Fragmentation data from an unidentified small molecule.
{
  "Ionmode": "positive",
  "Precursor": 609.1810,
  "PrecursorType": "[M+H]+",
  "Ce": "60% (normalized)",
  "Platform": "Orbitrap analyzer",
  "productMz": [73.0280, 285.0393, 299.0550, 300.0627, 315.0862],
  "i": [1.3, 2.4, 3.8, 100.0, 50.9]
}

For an [M+H]+ ion, the uncharged species has mass 609.1810 - 1.0073 = 608.1737 Da.
A 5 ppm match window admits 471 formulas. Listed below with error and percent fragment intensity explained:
C25H27ClF6N6O3 0.0 ppm, 100%
C26H28N10O4S2 +0.1 ppm, 100%
C22H25FN10O10 -0.3 ppm, 100%
C28H32O15 -0.7 ppm, 100%
Coverage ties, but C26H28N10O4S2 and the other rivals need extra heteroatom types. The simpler C28H32O15 is right (-0.7 ppm; RDBE 13).
Product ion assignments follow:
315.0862 C17H15O6+, loss of C11H18O9
300.0627 C16H12O6+, loss of C12H21O9
299.0550 C16H11O6+, loss of C12H22O9
Cleaved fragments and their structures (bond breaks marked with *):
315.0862 *Oc1cc2occ(-c3ccc(OC)cc3)c(=O)c2c(O)c1OC
Best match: Kakkalide (C28H32O15), SMILES COc1ccc(-c2coc3cc(OC4OC(COC5OCC(O)C(O)C5O)C(O)C(O)C4O)c(OC)c(O)c3c2=O)cc1
Which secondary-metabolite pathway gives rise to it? Shikimates and Phenylpropanoids; Isoflavonoids; Isoflavones
